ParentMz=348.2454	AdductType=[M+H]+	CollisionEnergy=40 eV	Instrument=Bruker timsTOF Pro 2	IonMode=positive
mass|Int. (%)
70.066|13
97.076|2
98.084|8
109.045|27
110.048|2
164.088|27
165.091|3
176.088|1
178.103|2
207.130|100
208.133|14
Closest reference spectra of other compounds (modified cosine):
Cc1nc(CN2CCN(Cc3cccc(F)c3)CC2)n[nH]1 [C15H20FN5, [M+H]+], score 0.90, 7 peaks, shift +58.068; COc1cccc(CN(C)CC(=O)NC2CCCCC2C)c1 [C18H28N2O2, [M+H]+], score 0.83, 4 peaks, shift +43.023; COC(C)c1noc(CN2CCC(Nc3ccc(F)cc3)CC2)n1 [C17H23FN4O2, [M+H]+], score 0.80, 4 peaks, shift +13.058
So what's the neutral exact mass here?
347.2373
Molecular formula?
C20H30FN3O
Can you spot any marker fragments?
109.045 = fluorobenzyl
2D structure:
O=C(CCN1CCN(Cc2ccccc2F)CC1)NC1CCCCC1
